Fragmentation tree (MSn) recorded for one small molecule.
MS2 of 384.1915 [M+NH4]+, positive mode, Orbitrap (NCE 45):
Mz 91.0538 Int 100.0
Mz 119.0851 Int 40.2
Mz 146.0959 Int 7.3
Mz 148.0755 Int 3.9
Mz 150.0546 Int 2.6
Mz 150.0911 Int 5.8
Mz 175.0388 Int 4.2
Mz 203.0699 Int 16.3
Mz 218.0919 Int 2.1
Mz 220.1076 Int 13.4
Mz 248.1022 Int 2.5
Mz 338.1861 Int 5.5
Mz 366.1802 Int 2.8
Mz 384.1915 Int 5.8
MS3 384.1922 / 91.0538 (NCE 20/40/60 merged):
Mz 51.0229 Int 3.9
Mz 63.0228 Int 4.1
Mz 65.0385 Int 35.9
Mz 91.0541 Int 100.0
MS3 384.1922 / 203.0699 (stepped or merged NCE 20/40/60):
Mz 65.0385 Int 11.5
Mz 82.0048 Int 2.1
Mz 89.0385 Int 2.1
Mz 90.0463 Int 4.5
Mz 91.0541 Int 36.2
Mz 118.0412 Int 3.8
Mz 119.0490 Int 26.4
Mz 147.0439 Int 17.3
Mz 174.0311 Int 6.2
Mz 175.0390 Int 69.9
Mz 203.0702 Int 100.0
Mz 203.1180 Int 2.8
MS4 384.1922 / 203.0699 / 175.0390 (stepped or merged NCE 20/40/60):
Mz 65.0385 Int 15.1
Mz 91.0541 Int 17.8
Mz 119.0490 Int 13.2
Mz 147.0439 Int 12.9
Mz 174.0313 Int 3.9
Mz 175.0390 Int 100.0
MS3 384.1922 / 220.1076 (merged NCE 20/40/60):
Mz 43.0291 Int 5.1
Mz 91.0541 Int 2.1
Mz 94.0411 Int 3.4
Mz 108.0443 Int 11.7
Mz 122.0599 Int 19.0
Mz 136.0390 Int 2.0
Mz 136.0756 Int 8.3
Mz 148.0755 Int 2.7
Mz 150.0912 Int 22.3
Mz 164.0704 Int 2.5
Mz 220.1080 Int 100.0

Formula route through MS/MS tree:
C21H26N3O4+, minus C14H19N3O4 gives C7H7+
C21H26N3O4+, minus C9H15N3O gives C12H11O3+, minus C2H4 gives C10H7O3+
Candidate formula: C21H22N2O4. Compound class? Benzene and substituted derivatives / Anilides. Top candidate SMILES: o1c(C)c(C(=O)Nc2ccc(N(C)C(C)=O)cc2)c2cc(OCC)ccc12. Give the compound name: 5-ETHOXY-2-METHYL-N-[4-(N-METHYLACETAMIDO)PHENYL]-1-BENZOFURAN-3-CARBOXAMIDE.
